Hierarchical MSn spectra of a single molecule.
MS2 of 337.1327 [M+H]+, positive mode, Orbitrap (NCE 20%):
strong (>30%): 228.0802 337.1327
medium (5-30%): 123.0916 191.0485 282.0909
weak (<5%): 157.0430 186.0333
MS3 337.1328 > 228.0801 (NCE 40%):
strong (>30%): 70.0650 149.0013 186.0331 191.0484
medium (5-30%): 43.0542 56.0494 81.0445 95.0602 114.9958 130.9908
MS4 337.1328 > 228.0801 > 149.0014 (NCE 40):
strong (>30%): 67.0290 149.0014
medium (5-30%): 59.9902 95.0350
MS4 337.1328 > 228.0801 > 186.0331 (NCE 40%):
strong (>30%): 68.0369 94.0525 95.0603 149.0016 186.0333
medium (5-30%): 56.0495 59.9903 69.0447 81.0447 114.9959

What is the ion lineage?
C15H21N4O3S+ -(C6H7NO)-> C9H14N3O2S+ -(C3H6)-> C6H8N3O2S+
Predicted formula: C15H20N4O3S
What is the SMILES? Cc1cc(OC2CN(S(=O)(=O)c3cn(C(C)C)cn3)C2)ccn1
Name: 2-methyl-4-[(1-{[1-(propan-2-yl)-1H-imidazol-4-yl]sulfonyl}azetidin-3-yl)oxy]pyridine
